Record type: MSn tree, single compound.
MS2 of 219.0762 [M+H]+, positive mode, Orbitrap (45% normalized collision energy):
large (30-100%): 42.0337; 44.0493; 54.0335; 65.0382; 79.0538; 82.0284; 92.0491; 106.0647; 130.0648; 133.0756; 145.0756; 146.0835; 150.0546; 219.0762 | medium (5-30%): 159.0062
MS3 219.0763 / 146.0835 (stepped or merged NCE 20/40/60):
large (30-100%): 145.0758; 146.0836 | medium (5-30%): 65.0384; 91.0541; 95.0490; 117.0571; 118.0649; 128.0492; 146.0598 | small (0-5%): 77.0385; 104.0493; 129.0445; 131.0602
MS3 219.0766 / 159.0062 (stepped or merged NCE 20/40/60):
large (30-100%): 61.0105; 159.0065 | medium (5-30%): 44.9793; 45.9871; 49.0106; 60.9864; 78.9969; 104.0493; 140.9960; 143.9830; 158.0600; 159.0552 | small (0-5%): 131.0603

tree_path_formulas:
C11H11N2O3+, minus C2HO3 gives C9H10N2+
{"formula": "C11H10N2O3", "smiles": "CC1=NN(c2ccc(C(=O)O)cc2)C(=O)C1"}
